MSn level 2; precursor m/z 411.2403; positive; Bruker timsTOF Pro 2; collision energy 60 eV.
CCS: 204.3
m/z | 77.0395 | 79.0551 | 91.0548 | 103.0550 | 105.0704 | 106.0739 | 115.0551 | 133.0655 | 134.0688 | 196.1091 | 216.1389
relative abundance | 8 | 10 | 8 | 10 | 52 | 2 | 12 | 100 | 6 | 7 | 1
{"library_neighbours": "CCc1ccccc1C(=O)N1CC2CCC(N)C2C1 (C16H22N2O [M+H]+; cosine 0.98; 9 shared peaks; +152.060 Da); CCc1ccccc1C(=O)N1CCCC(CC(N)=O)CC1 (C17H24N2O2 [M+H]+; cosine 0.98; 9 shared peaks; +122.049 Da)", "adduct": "[M+H]+", "candidate_formulas": "C18H33F3N4OS (+0.7 ppm), C14H32FN8O3P (+2.7 ppm), C23H30N4O3 (+3.0 ppm), C16H33F2N6O2P (-9.9 ppm); 68 CHNOPSFCl formulas within 10 ppm", "formula": "C23H30N4O3", "diagnostic_ions": "91.0548 = benzyl/tropylium; 77.0395 = phenyl", "rdbe": "11", "groups": "amide, alcohol, benzene ring, piperidine", "smiles": "CCc1ccccc1C(=O)N1CCCC(n2ncc(N3CCC(O)CC3)cc2=O)C1"}
